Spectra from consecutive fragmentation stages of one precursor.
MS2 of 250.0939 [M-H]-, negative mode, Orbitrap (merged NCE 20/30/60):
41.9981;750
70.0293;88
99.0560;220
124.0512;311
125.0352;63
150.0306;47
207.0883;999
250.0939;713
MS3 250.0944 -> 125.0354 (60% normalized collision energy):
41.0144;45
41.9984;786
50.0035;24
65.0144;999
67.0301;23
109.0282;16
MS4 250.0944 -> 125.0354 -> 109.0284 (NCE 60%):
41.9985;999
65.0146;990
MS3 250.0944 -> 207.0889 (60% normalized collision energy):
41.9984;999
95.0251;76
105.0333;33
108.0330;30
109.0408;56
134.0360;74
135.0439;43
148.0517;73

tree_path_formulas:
C10H12N5O3- -(C5H7N3O)-> C5H5N2O2-
C10H12N5O3- -(CHNO)-> C9H11N4O2-
FORMULA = C10H13N5O3
SMILES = COc1nccc(NC(=O)N2CCNC(=O)C2)n1
